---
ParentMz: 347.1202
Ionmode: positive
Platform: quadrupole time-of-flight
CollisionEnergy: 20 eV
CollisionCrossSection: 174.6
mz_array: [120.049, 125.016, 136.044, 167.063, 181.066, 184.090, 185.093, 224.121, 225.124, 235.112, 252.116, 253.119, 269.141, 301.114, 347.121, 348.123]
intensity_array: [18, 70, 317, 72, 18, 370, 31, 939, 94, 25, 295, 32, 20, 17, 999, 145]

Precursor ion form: [M+H]+. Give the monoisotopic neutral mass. 346.1118. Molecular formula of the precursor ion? C15H24ClN2O3S+. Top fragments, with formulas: 252.116 C14H19ClNO+; 224.121 C13H19ClN+; 184.090 C10H15ClN+; 136.044 C4H10NO2S+; 125.016 C7H6Cl+. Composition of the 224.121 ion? C13H19ClN+. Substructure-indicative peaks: 125.016 = chlorobenzyl. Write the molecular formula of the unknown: C15H23ClN2O3S. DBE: 5. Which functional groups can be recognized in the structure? amide, sulfonamide, benzene ring, aryl chloride. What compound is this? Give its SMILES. CC(C)(NS(C)(=O)=O)C(=O)NCC(C)(C)c1ccccc1Cl.
